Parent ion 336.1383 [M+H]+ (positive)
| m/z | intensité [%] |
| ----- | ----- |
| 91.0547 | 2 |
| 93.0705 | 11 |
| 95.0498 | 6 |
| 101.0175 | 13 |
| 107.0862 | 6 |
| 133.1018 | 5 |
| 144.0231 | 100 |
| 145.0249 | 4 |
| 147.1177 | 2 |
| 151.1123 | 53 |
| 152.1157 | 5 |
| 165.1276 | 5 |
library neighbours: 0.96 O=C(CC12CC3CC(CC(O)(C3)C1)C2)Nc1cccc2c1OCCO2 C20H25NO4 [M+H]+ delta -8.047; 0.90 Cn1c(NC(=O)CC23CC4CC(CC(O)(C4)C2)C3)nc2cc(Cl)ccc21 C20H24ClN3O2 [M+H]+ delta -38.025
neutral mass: 335.1304
formula: C16H21N3O3S
precursor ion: C16H22N3O3S+
fragments: 151.1123 C10H15O+, 144.0231 C4H6N3OS+, 101.0175 C3H5N2S+, 95.0498 C6H7O+, 93.0705 C7H9+
smiles: O=C(CC12CC3CC(CC(O)(C3)C1)C2)Nc1ncc(C(N)=O)s1
name: 2-[2-(3-hydroxyadamantan-1-yl)acetamido]-1,3-thiazole-5-carboxamide
instrument: Bruker timsTOF Pro 2
collision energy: 40 eV
ccs: 186.1
